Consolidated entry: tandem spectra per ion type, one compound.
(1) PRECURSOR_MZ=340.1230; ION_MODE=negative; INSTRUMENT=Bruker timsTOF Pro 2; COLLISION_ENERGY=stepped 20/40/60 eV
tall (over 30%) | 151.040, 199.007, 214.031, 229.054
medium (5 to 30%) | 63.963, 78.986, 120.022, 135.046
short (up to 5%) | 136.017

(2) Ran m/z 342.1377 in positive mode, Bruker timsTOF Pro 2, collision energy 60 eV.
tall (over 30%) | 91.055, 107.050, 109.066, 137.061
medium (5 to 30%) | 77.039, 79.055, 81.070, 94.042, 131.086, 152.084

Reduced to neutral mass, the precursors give 341.1303 from 340.1230 as [M-H]-, 341.1304 from 342.1377 as [M+H]+.
- Determine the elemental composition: C16H23NO5S
- Formula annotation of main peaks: from the [M-H]- precursor, 229.054 C10H13O4S-; 199.007 C8H7O4S-; 135.046 C8H7O2-; 78.986 CH3O2S-; 63.963 O2S-
- Structure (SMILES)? C1(NC(=O)CS(=O)(=O)c2cc(OC)c(OC)cc2C)CCCC1
